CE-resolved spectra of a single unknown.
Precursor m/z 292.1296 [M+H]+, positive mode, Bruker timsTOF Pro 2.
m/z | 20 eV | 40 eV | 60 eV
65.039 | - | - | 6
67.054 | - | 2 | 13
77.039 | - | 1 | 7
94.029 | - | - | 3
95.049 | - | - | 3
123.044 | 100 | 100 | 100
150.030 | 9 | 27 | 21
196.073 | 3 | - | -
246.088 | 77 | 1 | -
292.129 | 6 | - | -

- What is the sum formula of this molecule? C14H17N3O4
- Proposed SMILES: CCOC(=O)c1cn(C)nc1NC(=O)c1oc(C)cc1C
- What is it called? ethyl 3-(3,5-dimethylfuran-2-amido)-1-methyl-1H-pyrazole-4-carboxylate
